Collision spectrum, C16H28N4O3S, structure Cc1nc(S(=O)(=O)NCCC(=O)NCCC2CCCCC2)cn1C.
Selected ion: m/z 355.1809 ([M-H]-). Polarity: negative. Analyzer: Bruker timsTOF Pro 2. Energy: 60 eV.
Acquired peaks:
pico 77.968 intens. 30 | pico 78.976 intens. 22 | pico 95.063 intens. 14 | pico 122.097 intens. 84 | pico 168.140 intens. 41 | pico 174.034 intens. 100
Collision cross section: 188.7
